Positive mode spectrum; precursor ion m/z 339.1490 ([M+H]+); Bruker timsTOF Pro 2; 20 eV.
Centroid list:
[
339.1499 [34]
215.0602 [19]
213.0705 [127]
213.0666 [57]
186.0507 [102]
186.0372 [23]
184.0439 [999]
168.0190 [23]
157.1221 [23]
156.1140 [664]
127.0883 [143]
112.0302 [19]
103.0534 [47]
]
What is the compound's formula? C15H22N4O3S. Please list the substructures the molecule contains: secondary amine, sulfonamide, benzene ring. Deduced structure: CC(NCc1nc(C(C)(C)C)no1)c1cccc(S(N)(=O)=O)c1.
